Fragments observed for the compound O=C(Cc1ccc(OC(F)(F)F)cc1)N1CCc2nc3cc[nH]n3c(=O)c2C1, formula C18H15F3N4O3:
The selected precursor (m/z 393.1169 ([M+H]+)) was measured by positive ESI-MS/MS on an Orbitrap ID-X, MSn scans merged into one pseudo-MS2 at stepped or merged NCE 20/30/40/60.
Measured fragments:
Strong, >30% at m/z 174.0662, 393.1171.
Medium, 5-30% at m/z 53.0385, 80.0493, 120.0555, 146.0711, 162.0661, 191.0926.
